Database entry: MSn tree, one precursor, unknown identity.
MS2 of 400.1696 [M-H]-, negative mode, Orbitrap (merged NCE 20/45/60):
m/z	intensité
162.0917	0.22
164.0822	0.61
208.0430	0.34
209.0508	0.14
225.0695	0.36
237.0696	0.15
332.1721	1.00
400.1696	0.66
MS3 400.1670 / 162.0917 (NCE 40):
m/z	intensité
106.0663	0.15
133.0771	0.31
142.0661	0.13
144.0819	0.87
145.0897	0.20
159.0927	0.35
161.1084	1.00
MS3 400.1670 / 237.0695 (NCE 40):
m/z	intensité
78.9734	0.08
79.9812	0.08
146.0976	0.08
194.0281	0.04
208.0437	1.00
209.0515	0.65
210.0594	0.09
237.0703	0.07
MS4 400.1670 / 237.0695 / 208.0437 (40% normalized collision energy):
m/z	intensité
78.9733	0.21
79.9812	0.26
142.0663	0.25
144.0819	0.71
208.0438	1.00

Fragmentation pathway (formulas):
C21H26N3O3S-, minus C11H14N2O2S gives C10H12NO-
C21H26N3O3S-, minus C10H13NO gives C11H13N2O2S-, minus CH3N gives C10H10NO2S-
formula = C21H27N3O3S
smiles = CN(C)C(=O)c1cccc(CCNC2CCCc3ccc(S(N)(=O)=O)cc32)c1
